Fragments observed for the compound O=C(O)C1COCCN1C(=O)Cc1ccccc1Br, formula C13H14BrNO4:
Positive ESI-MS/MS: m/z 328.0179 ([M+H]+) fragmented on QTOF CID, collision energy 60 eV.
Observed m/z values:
ProductMz: 86.0610 89.0390 90.0468 168.9654
RelativeIntensity: 29 18 43 100
ann: [C4H8NO+] [C7H5+] [C7H6+] [C7H6Br+]
